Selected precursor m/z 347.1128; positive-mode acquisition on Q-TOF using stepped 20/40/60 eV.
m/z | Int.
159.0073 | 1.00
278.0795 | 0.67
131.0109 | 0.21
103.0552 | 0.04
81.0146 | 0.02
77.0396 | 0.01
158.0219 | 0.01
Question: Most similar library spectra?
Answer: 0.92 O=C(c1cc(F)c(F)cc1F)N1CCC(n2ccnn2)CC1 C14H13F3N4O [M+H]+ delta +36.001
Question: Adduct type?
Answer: [M+H]+
Question: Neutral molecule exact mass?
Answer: 346.1041
Question: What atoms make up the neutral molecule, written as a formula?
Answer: C17H13F3N4O
Question: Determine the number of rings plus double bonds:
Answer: 12
Question: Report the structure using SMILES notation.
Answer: O=C(NC(Cn1cncn1)c1ccccc1)c1cc(F)c(F)c(F)c1
